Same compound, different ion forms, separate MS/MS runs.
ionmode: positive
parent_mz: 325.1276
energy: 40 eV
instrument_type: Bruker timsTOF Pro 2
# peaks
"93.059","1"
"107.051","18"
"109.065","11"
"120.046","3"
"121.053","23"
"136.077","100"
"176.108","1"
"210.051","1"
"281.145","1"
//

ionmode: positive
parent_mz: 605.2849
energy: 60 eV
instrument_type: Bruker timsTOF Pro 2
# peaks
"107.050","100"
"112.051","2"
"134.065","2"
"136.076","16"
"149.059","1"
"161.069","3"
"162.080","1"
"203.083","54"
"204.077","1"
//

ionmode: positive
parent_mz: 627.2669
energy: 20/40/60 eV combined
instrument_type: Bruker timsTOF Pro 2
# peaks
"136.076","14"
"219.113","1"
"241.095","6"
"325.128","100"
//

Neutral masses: 302.1384 from 325.1276 as [M+Na]+, 302.1388 from 605.2849 as [2M+H]+, 302.1388 from 627.2669 as [2M+Na]+.
formula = C15H18N4O3
fragments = from the [2M+H]+ precursor, 203.083 C11H11N2O2+; 161.069 C9H9N2O+; 136.076 C8H10NO+; 107.050 C7H7O+
smiles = COc1ccccc1C(NC(=O)NC1CC1)c1noc(C)n1
